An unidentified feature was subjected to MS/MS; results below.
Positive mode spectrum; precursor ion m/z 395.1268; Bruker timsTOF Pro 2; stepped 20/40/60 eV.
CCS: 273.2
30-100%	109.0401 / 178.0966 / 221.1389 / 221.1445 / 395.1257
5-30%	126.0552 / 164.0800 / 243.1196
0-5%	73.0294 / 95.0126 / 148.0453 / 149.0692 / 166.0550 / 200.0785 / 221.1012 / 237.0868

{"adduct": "[M+Na]+", "neutral_mass": "372.1368", "precursor_ion": "C17H20N6NaO2S+", "fragments": "237.0868 C10H10N6Na+, 221.1389 C11H17N4O+, 200.0785 C9H11N3NaO+, 178.0966 C9H12N3O+, 164.0800 C6H11N3NaO+, 149.0692 C6H10N2NaO+, 109.0401 C5H5N2O+", "formula": "C17H20N6O2S", "smiles": "Cn1cc(C(=O)NC2CCN(Cc3nc(-c4ccsc4)no3)CC2)cn1"}
